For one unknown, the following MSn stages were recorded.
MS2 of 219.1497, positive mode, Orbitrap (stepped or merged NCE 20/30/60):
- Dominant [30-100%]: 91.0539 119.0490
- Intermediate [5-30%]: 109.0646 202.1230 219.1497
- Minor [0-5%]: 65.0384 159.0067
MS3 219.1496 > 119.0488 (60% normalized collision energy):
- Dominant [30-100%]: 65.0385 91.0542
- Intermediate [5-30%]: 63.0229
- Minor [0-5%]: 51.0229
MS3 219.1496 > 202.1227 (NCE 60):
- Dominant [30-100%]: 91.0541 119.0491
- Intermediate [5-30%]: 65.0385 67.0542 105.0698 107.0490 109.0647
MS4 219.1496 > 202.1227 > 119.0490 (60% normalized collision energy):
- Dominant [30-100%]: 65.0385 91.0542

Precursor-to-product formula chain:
C13H19N2O+ -(C5H12N2)-> C8H7O+
C13H19N2O+ -(H3N)-> C13H16NO+ -(C5H9N)-> C8H7O+
Q: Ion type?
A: [M+H]+
Q: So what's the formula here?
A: C13H18N2O
Q: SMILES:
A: C1CC(N)CCN1C(=O)c1ccccc1C
Q: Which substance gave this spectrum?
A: 1-(2-METHYLBENZOYL)PIPERIDIN-4-AMINE
